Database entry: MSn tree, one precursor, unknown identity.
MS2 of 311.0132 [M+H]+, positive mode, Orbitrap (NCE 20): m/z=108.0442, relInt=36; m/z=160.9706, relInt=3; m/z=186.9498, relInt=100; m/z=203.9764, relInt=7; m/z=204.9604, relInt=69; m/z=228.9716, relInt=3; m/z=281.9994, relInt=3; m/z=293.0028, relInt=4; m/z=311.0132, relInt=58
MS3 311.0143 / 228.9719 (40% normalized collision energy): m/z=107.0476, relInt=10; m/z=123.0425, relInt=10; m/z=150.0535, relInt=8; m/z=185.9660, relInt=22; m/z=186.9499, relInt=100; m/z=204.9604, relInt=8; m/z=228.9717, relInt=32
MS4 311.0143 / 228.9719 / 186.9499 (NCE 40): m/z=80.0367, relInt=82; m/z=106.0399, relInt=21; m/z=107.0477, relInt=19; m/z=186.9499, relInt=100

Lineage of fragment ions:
C11H12BrN4O2+, minus C5H6O gives C6H6BrN4O+, minus CH2N2 gives C5H4BrN2O+
formula: C11H11BrN4O2
name: 4-bromo-1-methyl-N'-[(5-methyl-2-furyl)methylene]-1H-pyrazole-5-carbohydrazide
smiles: Cc1ccc(C=NNC(=O)c2c(Br)cnn2C)o1
